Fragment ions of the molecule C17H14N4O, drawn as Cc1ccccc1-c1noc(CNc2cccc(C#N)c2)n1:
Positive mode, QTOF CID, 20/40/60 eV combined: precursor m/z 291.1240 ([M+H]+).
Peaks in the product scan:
**dominant (>30%)** 131.0607 [C8H7N2+] 133.0765 [C8H9N2+] 291.1246 [C17H15N4O+]
**intermediate (5-30%)** 77.0391 [C6H5+] 91.0544 [C7H7+] 102.0347 [C7H4N+] 104.0495 [C7H6N+] 106.0654 [C7H8N+] 116.0497 [C8H6N+] 118.0534 [C7H6N2+]
**minor (<5%)** 79.0542 [C6H7+] 233.0949
Ion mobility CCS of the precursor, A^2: 168.9
